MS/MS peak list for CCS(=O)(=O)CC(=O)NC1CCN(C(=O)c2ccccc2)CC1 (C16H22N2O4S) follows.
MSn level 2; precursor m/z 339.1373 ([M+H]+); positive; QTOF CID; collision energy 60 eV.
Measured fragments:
mass;Intensity;ion
77.0386;999;C6H5+
95.0607;117;C5H7N2+
105.0337;624;C7H5O+
154.0438;51;
Ion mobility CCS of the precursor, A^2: 175.9
